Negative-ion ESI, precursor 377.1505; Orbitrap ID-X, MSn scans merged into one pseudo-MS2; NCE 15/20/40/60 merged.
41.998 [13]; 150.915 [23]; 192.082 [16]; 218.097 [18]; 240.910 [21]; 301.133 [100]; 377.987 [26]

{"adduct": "[M-H]-", "formula": "C22H22N2O4", "fragments": "301.133 C20H17N2O-", "class": "Diphenylmethanes", "smiles": "c1ccccc1C(OC)(c1ccccc1)C(Oc1nc(C)cc(C)n1)C(=O)O", "name": "Ambrisentan"}
